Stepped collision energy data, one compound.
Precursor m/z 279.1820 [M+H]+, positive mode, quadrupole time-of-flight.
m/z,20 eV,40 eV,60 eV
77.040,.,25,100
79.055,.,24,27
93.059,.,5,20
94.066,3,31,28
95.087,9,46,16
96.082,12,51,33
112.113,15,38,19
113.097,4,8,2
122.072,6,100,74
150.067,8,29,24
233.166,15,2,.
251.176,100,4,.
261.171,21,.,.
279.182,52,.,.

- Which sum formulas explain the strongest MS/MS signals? 261.171 C14H21N4O+; 150.067 C7H8N3O+; 122.072 C6H8N3+; 112.113 C7H14N+; 96.082 C6H10N+; 95.087 C7H11+; 94.066 C6H8N+; 93.059 C6H7N+
- From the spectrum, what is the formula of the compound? C14H22N4O2
- Deduced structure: C1CCN(C(=O)C2CCc3[nH]nnc3C2)C1(CC)CO
